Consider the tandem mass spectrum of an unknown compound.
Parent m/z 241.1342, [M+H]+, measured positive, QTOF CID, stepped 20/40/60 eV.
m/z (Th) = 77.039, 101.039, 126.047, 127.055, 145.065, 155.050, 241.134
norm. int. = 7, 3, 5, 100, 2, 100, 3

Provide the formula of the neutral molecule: C15H16N2O. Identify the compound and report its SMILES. O=C(c1ccc2ccccc2c1)N1CCNCC1.
